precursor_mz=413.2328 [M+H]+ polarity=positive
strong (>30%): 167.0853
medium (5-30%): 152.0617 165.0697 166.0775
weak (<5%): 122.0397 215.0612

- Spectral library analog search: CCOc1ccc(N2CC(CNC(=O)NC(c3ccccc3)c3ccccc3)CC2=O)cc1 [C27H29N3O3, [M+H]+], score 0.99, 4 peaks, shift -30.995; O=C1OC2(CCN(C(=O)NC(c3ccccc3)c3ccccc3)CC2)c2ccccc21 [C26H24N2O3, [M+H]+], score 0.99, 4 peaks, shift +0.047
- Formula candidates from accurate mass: C16H34F2N6S2 (+0.2 ppm), C26H28N4O (-1.9 ppm), C16H37N4O4PS (-4.3 ppm); 39 CHNOPSFCl formulas within 5 ppm
- What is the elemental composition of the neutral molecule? C26H28N4O
- Major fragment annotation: 167.0853 C13H11+; 166.0775 C13H10+; 165.0697 C13H9+
- What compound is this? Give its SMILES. Cc1cc(C(=O)N2CCN(C(c3ccccc3)c3ccccc3)CC2)nc(C2CC2)n1
- MS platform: Orbitrap ID-X
- CE: NCE 60%
